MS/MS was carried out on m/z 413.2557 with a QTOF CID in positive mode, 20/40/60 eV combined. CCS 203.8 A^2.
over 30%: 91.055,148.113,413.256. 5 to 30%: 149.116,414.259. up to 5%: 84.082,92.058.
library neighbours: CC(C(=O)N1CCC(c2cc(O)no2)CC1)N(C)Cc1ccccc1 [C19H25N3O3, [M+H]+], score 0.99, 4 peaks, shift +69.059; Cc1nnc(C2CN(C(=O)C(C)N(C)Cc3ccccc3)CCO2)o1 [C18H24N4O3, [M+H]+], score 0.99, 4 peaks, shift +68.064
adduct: [M+H]+
candidate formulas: C20H33FN4O4 (-0.4 ppm), C23H32N4O3 (+2.4 ppm), C23H40O2S2 (+3.5 ppm), C22H37ClF4 (-8.7 ppm); 62 CHNOPSFCl formulas within 10 ppm
formula: C23H32N4O3
fragments: 148.113 C10H14N+; 91.055 C7H7+
smiles: CC(C(=O)N1CCCCC1c1nnc(C2CCOCC2)o1)N(C)Cc1ccccc1
